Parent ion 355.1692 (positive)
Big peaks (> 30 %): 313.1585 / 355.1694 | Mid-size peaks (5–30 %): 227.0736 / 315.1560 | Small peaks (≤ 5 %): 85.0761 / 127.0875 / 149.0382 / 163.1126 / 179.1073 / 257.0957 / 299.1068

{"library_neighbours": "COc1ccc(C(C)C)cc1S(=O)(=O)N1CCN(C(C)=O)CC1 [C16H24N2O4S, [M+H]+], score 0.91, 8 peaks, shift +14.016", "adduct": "[M+H]+", "candidate_formulas": "C17H26N2O4S (+1.7 ppm), C9H22F4N6O4 (-5.5 ppm), C14H22N6O5 (-9.2 ppm); 62 CHNOPSFCl formulas within 10 ppm", "formula": "C17H26N2O4S", "fragments": "313.1585 C15H25N2O3S+, 227.0736 C11H15O3S+, 149.0382 C4H9N2O2S+", "smiles": "COc1ccc(C(C)(C)C)cc1S(=O)(=O)N1CCN(C(C)=O)CC1", "instrument": "Bruker timsTOF Pro 2", "collision_energy": "20 eV", "ccs": "187.6"}
